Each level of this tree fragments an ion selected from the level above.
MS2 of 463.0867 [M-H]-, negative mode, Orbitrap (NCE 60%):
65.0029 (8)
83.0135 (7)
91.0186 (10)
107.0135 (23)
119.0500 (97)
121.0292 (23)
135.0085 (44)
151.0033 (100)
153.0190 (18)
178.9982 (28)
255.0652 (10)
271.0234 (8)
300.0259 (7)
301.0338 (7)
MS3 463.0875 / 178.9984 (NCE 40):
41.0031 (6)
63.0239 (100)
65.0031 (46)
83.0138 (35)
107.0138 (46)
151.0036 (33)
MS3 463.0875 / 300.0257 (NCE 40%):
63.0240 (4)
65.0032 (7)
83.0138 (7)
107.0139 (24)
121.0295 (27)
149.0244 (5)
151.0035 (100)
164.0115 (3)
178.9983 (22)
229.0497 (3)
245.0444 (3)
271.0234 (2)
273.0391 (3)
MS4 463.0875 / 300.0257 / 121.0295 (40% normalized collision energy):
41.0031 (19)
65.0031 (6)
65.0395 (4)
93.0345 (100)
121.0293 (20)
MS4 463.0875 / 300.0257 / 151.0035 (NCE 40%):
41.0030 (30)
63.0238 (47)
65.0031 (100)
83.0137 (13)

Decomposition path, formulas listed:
C21H19O12-, minus C6H11O5 gives C15H8O7-, minus C8H3O5 gives C7H5O2-
{"formula": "C21H20O12", "class": "Flavonoids / Flavonoid glycosides", "np_class": "Shikimates and Phenylpropanoids; Flavonoids", "name": "Spiraeoside", "smiles": "O=c1c(O)c(-c2ccc(OC3OC(CO)C(O)C(O)C3O)c(O)c2)oc2cc(O)cc(O)c12", "reported_from": "Allium cepa, Filipendula ulmaria, Pseudognaphalium affine, Filipendula vulgaris, among others"}
